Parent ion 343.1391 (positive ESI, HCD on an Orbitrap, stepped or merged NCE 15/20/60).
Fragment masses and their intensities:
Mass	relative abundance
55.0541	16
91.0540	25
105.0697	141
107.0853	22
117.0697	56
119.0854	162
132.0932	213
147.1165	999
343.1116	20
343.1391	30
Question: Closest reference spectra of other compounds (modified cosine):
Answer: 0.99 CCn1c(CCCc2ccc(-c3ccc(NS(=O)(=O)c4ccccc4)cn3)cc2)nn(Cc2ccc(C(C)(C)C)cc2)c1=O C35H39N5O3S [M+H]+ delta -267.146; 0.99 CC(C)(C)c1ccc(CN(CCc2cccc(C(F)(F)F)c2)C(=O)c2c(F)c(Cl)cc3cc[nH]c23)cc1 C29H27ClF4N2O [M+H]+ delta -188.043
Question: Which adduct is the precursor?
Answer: [M+H]+
Question: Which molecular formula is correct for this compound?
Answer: C18H19FN4S
Question: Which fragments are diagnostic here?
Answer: 91.0540 = benzyl/tropylium
Question: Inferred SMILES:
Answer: CC(C)(C)c1ccc(CSc2nnnn2-c2ccccc2F)cc1
Question: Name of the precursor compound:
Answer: Tetrazole, 1-(2-fluorophenyl)-5-[4-(1,1-dimethylethyl)benzylthio]-
